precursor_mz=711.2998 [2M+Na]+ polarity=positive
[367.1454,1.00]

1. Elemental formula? C19H24N2O2S
2. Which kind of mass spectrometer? Bruker timsTOF Pro 2
3. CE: 20 eV
4. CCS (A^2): 249.4
